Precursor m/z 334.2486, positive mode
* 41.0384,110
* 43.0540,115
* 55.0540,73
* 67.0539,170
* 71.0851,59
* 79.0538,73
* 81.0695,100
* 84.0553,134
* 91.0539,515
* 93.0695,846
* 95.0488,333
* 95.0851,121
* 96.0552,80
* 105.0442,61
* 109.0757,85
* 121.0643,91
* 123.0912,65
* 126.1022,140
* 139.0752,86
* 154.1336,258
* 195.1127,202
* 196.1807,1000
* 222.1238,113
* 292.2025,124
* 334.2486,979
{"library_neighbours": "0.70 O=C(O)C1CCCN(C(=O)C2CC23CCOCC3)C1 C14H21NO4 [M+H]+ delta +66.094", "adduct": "[M+H]+", "neutral_mass": "333.2416", "candidate_formulas": "C19H31N3O2 (-0.9 ppm), C14H32ClN7 (+1.7 ppm), C12H31N9S (-3.0 ppm), C12H28FN9O (+3.7 ppm); 5 CHNOPSFCl formulas within 5 ppm", "formula": "C19H31N3O2", "precursor_ion": "C19H32N3O2+", "fragments": "196.1807 C11H22N3+, 93.0695 C7H9+, 91.0539 C7H7+", "smiles": "CC(C)CCn1ncc(NC(=O)C2CC23CCOCC3)c1C(C)C", "instrument": "Orbitrap ID-X", "collision_energy": "NCE 20/30/45/60 merged"}
